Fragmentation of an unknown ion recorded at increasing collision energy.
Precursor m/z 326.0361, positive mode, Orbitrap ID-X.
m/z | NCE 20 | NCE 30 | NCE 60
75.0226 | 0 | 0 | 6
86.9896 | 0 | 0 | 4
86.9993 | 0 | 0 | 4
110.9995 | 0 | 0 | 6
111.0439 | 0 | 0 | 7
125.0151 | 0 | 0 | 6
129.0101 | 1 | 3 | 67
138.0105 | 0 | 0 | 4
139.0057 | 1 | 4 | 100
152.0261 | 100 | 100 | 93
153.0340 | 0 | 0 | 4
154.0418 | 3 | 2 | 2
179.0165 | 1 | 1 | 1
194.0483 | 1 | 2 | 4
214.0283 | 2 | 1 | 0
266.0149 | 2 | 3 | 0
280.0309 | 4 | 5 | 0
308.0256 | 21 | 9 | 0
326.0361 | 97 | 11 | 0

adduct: [M+H]+
formula: C13H12ClN3O3S
smiles: CC(=NNC1=NC(=O)C(CC(=O)O)S1)c1ccc(Cl)cc1
